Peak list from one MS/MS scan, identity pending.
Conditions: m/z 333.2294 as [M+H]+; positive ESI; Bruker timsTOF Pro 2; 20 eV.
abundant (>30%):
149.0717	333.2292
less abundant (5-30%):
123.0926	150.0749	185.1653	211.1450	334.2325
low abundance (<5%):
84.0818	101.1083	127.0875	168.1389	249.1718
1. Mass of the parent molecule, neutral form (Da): 332.2212
2. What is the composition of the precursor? C18H29N4O2+
3. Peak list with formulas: 211.1450 C11H19N2O2+, 185.1653 C10H21N2O+, 149.0717 C8H9N2O+, 123.0926 C7H11N2+
4. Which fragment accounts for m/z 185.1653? C10H21N2O+
5. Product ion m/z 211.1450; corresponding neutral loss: C7H10N2
6. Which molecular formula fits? C18H28N4O2
7. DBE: 7
8. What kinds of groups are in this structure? amide; urea; pyridine; piperidine
9. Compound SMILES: Cc1ccc(NC(=O)NC2CCN(C(=O)CC(C)C)CC2)c(C)n1
